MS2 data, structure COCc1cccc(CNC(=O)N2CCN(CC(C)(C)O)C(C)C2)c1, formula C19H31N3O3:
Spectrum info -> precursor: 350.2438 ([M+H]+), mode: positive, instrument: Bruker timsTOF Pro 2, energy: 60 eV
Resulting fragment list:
strong (>30%): 84.082 98.097 105.070 155.155
medium (5-30%): 70.066 77.039 79.055 81.071 82.066 85.077 97.077 99.094 100.113 103.055 112.113 140.132
CCS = 176.8
